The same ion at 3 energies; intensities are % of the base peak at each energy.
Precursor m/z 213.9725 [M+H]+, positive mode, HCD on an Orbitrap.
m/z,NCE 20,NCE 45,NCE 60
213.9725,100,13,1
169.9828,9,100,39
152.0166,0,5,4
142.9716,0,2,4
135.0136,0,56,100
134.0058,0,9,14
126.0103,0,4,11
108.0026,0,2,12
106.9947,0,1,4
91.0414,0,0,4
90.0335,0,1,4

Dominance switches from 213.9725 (C8H5ClNO2S+) to 135.0136 (C7H5NS+) across the collision energy range.
Q: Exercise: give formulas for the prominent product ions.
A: 169.9828 C7H5ClNS+; 135.0136 C7H5NS+; 134.0058 C7H4NS+
Q: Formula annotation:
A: C8H4ClNO2S
Q: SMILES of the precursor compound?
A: O=C(O)c1sc2ncccc2c1Cl
Q: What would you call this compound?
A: 3-Chlorothieno[2,3-b]pyridine-2-carboxylic acid
